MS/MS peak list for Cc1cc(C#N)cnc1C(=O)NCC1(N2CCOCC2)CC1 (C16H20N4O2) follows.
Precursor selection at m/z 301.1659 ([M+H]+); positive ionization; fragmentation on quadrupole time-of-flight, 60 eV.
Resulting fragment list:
strong (>30%): 97.0764 [C5H9N2+] 100.0758 [C5H10NO+] 112.0762 [C6H10NO+] 117.0452 [C7H5N2+]
medium (5-30%): 68.0499 [C4H6N+] 70.0656 [C4H8N+] 82.0652 [C5H8N+] 84.0810 [C5H10N+] 86.0599 [C4H8NO+] 90.0336 [C6H4N+] 94.0653 [C6H8N+] 96.0811 [C6H10N+] 128.1072 [C7H14NO+] 140.1078 [C8H14NO+]
weak (<5%): 72.0808 [C4H10N+] 77.0383 [C6H5+] 80.0496 [C5H6N+] 110.0602 [C6H8NO+] 110.0974 [C7H12N+] 137.0718 [C7H9N2O+]
Collision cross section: 172.8
